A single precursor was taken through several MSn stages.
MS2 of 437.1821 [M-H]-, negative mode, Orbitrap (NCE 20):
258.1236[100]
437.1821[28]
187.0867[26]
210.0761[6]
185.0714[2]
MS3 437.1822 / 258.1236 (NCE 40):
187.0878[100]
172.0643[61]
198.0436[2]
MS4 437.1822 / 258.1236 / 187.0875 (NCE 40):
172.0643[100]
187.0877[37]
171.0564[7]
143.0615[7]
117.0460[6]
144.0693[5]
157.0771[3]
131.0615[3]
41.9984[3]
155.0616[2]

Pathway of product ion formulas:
C23H25N4O5-, minus C9H9NO3 gives C14H16N3O2-, minus C3H5NO gives C11H11N2O-
1. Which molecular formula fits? C23H26N4O5
2. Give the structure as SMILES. CCNC(=O)CCc1nc2ccccc2n(CC(=O)Nc2cc(OC)cc(OC)c2)c1=O
3. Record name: 3-(4-{[(3,5-DIMETHOXYPHENYL)CARBAMOYL]METHYL}-3-OXO-3,4-DIHYDROQUINOXALIN-2-YL)-N-ETHYLPROPANAMIDE
